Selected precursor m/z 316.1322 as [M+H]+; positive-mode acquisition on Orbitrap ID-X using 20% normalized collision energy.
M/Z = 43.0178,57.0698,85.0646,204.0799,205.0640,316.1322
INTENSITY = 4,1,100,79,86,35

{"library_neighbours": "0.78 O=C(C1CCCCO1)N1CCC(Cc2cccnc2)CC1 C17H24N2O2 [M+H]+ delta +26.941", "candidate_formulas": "C13H21N3O4S (-1.1 ppm), C14H14FN7O (+1.7 ppm), C13H27ClFNS2 (-2.6 ppm), C14H22FN3S2 (+3.2 ppm), C13H19ClFN5O (-4.1 ppm); 21 CHNOPSFCl formulas within 5 ppm", "formula": "C13H21N3O4S", "precursor_ion": "C13H22N3O4S+", "fragments": "204.0799 C7H14N3O2S+; 85.0646 C5H9O+; 43.0178 C2H3O+", "groups": "amide; sulfonamide; imidazole", "smiles": "C1(C)CCOC1C(=O)NS(=O)(=O)c1cn(C)c(C(C)C)n1"}
